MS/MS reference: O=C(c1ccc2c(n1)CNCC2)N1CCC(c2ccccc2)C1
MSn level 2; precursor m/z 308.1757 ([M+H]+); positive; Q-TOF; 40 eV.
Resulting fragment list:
161.072:7% C9H9N2O+;
133.077:100% C8H9N2+;
131.086:2% C10H11+;
116.050:5% C8H6N+;
106.065:5% C7H8N+
CCS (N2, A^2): 178.6
